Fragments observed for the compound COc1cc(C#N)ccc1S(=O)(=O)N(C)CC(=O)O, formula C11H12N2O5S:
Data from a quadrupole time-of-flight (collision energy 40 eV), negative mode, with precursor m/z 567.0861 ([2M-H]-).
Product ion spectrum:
196.0070 [100] [C8H6NO3S-]; 148.0387 [4]; 132.0463 [29] [C8H6NO-]; 102.0376 [7]; 102.0349 [7] [C7H4N-]
